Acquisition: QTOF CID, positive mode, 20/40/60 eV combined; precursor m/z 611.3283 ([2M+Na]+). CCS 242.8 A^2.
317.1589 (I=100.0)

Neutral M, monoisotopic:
294.1692
Which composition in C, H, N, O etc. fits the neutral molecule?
C14H22N4O3
Equivalents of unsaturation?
6
